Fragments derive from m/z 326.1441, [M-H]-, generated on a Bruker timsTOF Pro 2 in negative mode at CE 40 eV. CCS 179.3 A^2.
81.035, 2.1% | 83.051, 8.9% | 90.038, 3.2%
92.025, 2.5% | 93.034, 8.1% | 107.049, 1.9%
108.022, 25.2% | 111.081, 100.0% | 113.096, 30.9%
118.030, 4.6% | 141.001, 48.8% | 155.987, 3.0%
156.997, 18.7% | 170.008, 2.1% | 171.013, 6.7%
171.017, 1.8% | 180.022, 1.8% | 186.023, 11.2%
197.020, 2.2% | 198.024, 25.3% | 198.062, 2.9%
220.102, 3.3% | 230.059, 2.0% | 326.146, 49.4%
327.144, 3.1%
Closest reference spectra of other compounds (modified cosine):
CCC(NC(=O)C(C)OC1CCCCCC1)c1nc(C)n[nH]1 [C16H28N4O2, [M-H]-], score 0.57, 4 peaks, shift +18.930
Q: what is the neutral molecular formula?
C16H25NO4S
What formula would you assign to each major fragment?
141.001 C6H5O2S-; 113.096 C7H13O-; 111.081 C7H11O-
What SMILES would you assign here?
COc1ccccc1S(=O)(=O)NCCOC1CCCCCC1
